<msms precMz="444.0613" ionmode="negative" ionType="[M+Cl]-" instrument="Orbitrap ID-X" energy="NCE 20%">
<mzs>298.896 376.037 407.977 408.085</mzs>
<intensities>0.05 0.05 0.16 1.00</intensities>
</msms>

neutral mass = 409.0919
candidate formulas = C21H19N3O2S2 (+0.1 ppm), C13H29ClNO5PS2 (+1.4 ppm), C11H17F5N5O4P (-4.7 ppm); 101 CHNOPSFCl formulas within 5 ppm
formula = C21H19N3O2S2
fragments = 408.085 C21H18N3O2S2-
neutral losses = ClH (hydrogen chloride) to 408.085
smiles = CC(C)N1C(=O)c2cccnc2Sc2cc(NC(=O)Cc3ccsc3)ccc21
